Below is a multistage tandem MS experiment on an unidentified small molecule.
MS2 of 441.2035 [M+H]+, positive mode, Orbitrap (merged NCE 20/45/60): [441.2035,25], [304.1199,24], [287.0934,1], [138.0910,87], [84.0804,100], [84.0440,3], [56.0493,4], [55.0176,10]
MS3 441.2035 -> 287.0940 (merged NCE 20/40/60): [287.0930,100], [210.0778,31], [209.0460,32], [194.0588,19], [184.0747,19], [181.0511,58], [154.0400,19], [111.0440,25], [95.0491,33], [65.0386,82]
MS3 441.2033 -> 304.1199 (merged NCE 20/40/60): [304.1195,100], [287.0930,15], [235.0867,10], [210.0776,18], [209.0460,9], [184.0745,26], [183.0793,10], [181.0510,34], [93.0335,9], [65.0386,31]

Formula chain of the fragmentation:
C25H25N6O2+ -(C8H14N2O)-> C17H11N4O+
C25H25N6O2+ -(C8H11NO)-> C17H14N5O+
Question: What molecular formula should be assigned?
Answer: C25H24N6O2
Question: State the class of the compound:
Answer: Benzenoids > Benzene and substituted derivatives > Diphenylethers
Question: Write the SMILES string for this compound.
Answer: C=CC(=O)N1CCCC(n2nc(-c3ccc(Oc4ccccc4)cc3)c3c(N)ncnc32)C1
Question: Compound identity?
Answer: Ibrutinib
